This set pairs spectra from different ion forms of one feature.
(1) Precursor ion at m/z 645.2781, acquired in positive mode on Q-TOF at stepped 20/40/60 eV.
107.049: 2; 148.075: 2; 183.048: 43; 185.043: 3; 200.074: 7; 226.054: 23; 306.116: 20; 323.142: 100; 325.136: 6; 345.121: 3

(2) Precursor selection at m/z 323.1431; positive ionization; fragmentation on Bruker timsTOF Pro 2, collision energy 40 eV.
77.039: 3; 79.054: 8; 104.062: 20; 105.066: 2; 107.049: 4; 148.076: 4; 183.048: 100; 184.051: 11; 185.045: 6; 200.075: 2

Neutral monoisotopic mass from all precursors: 322.1354 from 645.2781 as [2M+H]+; 322.1358 from 323.1431 as [M+H]+.
Molecular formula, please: C16H22N2O3S. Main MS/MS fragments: from the [2M+H]+ precursor, 323.142 C16H23N2O3S+, 306.116 C16H20NO3S+, 226.054 C10H12NO3S+, 200.074 C9H14NO2S+, 183.048 C9H11O2S+. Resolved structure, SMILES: CS(=O)(=O)c1ccccc1CCNC(=O)C1CC(N)C2CC12.
